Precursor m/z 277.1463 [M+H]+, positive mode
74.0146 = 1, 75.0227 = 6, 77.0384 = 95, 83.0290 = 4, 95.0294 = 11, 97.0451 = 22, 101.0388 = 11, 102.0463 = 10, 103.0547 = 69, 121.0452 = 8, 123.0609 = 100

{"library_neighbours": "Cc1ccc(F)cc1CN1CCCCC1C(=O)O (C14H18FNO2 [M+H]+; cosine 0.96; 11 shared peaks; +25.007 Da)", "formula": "C14H17FN4O", "diagnostic_ions": "77.0384 = phenyl", "smiles": "CCCc1nc(C(N)=O)nn1Cc1ccc(F)cc1C", "name": "1-[(4-fluoro-2-methylphenyl)methyl]-5-propyl-1H-1,2,4-triazole-3-carboxamide", "instrument": "Bruker timsTOF Pro 2", "collision_energy": "60 eV", "ccs": "164.2"}
